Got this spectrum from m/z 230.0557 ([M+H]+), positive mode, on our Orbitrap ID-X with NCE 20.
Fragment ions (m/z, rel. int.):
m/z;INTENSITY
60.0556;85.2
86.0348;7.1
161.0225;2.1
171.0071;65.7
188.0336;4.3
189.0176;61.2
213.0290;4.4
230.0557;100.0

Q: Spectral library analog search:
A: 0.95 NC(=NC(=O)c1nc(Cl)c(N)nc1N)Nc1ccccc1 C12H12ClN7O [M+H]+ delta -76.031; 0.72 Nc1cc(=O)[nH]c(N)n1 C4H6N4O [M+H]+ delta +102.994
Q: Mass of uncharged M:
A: 229.0479
Q: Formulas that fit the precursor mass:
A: C9H9F2N3S (-0.4 ppm), C11H7N3O3 (-1.4 ppm), C6H8ClN7O (+2.3 ppm), C6H7F4N3O2 (+4.3 ppm); 7 CHNOPSFCl formulas within 5 ppm
Q: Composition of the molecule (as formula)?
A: C6H8ClN7O
Q: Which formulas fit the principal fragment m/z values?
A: 213.0290 C6H6ClN6O+; 171.0071 C5H4ClN4O+; 86.0348 C2H4N3O+; 60.0556 CH6N3+
Q: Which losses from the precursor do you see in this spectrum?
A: H3N (ammonia) to 213.0290
Q: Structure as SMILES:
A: NC(N)=NC(=O)c1nc(Cl)c(N)nc1N
Q: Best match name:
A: Amiloride
